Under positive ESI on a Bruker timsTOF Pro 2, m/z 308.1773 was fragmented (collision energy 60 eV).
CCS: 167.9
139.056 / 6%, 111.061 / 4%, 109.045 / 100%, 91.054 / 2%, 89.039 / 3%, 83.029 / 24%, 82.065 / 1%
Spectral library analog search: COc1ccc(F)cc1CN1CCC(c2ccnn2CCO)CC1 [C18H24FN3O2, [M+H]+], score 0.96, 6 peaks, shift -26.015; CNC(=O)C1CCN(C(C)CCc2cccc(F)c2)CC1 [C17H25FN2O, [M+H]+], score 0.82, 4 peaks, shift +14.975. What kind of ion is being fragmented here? [M+H]+. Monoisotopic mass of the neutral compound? 307.1696. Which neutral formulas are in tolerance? C9H22FN9S (-0.9 ppm), C16H22FN3O2 (+1.4 ppm), C11H23ClFN7 (+4.1 ppm), C13H26FN3O2S (-9.6 ppm); 15 CHNOPSFCl formulas within 10 ppm. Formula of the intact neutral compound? C16H22FN3O2. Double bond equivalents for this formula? 7. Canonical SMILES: COc1ccc(F)cc1CN1CCC(N2CCNC2=O)CC1.
